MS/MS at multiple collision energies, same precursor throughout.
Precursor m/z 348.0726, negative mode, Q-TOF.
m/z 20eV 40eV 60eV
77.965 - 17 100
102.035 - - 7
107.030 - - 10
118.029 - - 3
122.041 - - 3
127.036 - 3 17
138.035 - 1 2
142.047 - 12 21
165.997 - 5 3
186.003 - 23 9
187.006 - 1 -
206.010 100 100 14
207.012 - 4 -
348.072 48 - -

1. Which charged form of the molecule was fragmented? [M-H]-
2. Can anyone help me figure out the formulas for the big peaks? 186.003 C7H5FNO2S-, 127.036 C7H5F2-, 107.030 C7H4F-, 77.965 NO2S-
3. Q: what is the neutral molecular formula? C14H17F2NO5S
4. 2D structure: Cc1ccc(S(=O)(=O)NCC2(C(=O)O)CCOCC2)c(F)c1F
